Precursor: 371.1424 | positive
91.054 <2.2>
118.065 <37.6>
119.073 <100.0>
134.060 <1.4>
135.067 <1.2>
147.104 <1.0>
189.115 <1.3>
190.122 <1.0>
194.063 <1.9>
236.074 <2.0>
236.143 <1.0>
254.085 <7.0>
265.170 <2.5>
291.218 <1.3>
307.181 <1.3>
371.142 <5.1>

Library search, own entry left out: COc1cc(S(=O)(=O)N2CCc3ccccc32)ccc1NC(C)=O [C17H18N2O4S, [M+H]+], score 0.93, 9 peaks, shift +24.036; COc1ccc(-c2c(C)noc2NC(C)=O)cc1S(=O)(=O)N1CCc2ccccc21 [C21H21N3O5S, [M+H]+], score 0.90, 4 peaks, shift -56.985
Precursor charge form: [M+H]+
Exact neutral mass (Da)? 370.1351
Formula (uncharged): C20H22N2O3S
PRECURSOR_FORMULA: C20H23N2O3S+
functional_groups: amide; aniline nitrogen; sulfonamide; benzene ring
Please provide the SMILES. CC(=O)N1CCc2ccc(S(=O)(=O)N3CCc4ccccc43)cc2CC1
MS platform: Orbitrap ID-X
Energy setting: NCE 20/30/60 merged
